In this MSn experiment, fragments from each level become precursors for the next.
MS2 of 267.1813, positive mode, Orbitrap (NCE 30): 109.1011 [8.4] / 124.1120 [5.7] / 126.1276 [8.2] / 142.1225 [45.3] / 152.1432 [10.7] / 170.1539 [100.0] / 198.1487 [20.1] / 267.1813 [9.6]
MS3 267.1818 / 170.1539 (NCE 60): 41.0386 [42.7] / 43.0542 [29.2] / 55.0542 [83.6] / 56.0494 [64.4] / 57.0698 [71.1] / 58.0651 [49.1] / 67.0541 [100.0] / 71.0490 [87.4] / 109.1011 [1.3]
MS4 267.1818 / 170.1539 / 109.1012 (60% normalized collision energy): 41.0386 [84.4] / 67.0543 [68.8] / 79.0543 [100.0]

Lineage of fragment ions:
C13H23N4O2+, minus C3H3N3O gives C10H20NO+, minus C2H7NO gives C8H13+
{"adduct": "[M+H]+", "formula": "C13H22N4O2", "smiles": "CCCC1(CO)CCCN1C(=O)C(C)n1cncn1"}
